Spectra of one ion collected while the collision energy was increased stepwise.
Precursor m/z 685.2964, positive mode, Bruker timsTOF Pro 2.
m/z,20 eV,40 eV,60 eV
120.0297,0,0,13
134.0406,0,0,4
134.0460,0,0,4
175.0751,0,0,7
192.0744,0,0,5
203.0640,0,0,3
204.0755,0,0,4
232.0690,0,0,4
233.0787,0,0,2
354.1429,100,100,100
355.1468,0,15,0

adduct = [2M+Na]+
fragments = 354.1429 C17H21N3NaO4+
formula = C17H21N3O4
smiles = n1nc(C2COCCN2C(=O)COc2ccc(CC)cc2)oc1C
name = 2-(4-ethylphenoxy)-1-[3-(5-methyl-1,3,4-oxadiazol-2-yl)morpholin-4-yl]ethan-1-one
